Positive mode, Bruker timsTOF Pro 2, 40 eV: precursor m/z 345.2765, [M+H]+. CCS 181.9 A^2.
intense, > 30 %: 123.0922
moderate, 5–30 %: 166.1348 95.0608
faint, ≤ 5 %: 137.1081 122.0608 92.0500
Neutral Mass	344.2688
Precursor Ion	C19H33N6+
Fragments	166.1348 C9H16N3+, 123.0922 C7H11N2+, 95.0608 C5H7N2+
Formula	C19H32N6
Rdbe	7
Groups	tertiary amine; piperidine; pyrazole
Smiles	N(C)(CCc1cnn(CC)c1)CC1CCCN(C)C1c1ccnn1C
